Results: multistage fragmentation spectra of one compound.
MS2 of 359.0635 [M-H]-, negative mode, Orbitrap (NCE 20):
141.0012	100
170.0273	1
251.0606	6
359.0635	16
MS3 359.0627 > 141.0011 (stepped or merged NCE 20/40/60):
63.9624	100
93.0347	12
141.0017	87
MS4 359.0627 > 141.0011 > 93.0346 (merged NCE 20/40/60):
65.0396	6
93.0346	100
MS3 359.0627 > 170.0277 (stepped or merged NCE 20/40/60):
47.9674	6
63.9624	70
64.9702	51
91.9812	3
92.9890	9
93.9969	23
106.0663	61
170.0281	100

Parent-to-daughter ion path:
C13H13F2N4O4S- -(C7H8F2N4O2)-> C6H5O2S- -(OS)-> C6H5O-
C13H13F2N4O4S- -(C6H5F2N3O2)-> C7H8NO2S-
FORMULA	C13H14F2N4O4S
SMILES	O=C(O)c1ccc(S(=O)(=O)N(C)Cc2ncnn2CC(F)F)cc1
NAME	4-({[1-(2,2-difluoroethyl)-1H-1,2,4-triazol-5-yl]methyl}(methyl)sulfamoyl)benzoic acid
